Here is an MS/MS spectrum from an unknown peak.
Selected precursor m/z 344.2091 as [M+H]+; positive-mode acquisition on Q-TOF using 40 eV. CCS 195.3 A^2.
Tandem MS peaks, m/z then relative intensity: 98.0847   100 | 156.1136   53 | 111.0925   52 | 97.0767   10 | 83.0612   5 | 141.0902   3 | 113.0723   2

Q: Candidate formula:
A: C18H25N5O2
Q: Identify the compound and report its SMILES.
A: CC(C)c1ccc(-c2noc(CN3CCN(CC(N)=O)CC3)n2)cc1
